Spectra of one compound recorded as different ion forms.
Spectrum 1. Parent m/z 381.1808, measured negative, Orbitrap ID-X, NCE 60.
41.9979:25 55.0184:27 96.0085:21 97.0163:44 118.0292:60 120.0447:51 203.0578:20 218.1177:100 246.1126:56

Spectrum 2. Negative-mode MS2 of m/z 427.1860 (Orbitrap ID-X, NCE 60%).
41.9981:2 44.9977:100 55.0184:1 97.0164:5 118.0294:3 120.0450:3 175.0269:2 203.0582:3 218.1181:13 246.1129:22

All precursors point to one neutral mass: 382.1881 from 381.1808 as [M-H]-, 382.1878 from 427.1860 as [M+HCOO]-.
Formula: C22H26N2O4
Fragments: from the [M-H]- precursor, 246.1126 C14H16NO3-; 218.1177 C13H16NO2-; 120.0447 C7H6NO-; 118.0292 C7H4NO-; 97.0163 C4H3NO2-
Smiles: CCCOc1ccc(CNC(=O)C2CC(=O)N(c3ccc(OC)cc3)C2)cc1
